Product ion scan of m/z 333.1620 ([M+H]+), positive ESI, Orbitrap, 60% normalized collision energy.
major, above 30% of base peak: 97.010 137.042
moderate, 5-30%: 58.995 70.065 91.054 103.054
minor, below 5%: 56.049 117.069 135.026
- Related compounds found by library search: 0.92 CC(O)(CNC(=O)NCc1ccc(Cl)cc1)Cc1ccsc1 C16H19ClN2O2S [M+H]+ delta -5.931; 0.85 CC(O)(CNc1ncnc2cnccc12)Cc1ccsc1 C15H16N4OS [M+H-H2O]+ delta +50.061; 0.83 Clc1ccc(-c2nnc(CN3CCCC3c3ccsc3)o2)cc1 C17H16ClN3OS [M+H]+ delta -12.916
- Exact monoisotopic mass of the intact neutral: 332.1558
- What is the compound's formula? C18H24N2O2S
- Which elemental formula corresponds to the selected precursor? C18H25N2O2S+
- Which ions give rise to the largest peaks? 137.042 C8H9S+; 135.026 C8H7S+; 103.054 C8H7+; 97.010 C5H5S+; 91.054 C7H7+; 70.065 C4H8N+
- Assigned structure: CC(O)(CNC(=O)NCCCc1ccccc1)Cc1ccsc1
